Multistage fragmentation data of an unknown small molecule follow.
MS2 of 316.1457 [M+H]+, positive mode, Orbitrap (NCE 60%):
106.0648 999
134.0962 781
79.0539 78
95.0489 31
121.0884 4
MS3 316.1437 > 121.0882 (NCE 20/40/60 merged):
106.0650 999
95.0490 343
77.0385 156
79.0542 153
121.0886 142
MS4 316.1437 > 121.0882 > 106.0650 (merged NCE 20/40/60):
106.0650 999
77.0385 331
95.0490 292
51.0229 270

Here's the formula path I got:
C17H19FN3O2+ -(C9H8FN2O2)-> C8H11N+ -(CH3)-> C7H8N+
FORMULA	C17H18FN3O2
SMILES	CCN(CC(=O)Nc1ccc(F)c(C(N)=O)c1)c1ccccc1
